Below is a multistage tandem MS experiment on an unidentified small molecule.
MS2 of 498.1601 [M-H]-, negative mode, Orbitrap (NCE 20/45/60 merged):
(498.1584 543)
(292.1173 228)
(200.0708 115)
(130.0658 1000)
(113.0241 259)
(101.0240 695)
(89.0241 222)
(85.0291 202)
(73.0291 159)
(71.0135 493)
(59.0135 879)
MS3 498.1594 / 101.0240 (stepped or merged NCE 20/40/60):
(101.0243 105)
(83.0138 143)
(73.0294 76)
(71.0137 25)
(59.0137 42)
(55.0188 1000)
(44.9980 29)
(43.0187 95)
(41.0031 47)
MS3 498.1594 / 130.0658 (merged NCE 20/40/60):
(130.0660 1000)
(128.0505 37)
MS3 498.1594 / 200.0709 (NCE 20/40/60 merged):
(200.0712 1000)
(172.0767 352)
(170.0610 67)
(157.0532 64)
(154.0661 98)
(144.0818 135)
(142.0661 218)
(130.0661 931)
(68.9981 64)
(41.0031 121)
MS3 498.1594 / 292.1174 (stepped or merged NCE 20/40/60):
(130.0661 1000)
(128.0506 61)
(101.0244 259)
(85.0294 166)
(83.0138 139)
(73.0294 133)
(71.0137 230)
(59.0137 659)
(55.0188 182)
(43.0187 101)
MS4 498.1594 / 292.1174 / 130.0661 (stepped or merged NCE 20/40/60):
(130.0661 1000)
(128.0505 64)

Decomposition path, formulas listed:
C22H28NO12-, minus C18H23NO9 gives C4H5O3-
C22H28NO12-, minus C13H20O12 gives C9H8N-
C22H28NO12-, minus C10H18O10 gives C12H10NO2-
C22H28NO12-, minus C7H10O7 gives C15H18NO5-, minus C6H10O5 gives C9H8N-
- Elemental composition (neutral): C22H29NO12
- Assigned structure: O=C(O)Cc1cn(C2OC(CO)C(O)C(O)C2OC2OC(CO)C(O)C(O)C2O)c2ccccc12
